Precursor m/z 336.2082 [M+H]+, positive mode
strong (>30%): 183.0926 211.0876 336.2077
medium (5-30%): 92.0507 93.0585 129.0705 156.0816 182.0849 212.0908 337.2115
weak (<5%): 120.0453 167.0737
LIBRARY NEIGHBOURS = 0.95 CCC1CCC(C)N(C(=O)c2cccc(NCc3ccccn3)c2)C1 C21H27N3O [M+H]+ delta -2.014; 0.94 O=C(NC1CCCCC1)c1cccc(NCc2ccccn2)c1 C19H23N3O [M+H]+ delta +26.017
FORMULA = C21H25N3O
FRAGMENTS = 211.0876 C13H11N2O+; 183.0926 C12H11N2+; 156.0816 C11H10N+; 93.0585 C6H7N+; 92.0507 C6H6N+
GROUPS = amide, aniline nitrogen, benzene ring, pyridine, pyrrolidine
SMILES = O=C(c1cccc(NCc2ccccn2)c1)N1CCC2CCCCC21
INSTRUMENT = Bruker timsTOF Pro 2
COLLISION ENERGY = 20/40/60 eV combined
